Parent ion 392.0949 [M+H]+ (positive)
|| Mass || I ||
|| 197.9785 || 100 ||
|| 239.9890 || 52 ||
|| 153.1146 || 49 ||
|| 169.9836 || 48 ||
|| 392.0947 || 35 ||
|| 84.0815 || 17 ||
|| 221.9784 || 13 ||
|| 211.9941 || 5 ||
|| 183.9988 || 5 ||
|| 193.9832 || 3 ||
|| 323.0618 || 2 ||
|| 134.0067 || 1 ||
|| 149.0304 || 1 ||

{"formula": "C17H18ClN5O2S", "fragments": "239.9890 C10H7ClNO2S+, 197.9785 C8H5ClNOS+, 169.9836 C7H5ClNS+, 153.1146 C7H13N4+, 84.0815 C5H10N+", "smiles": "O=C1Nc2cc(Cl)ccc2SC1CC(=O)N1CCC(n2cncn2)CC1", "instrument": "Bruker timsTOF Pro 2", "collision_energy": "20/40/60 eV combined", "ccs": "189.4"}
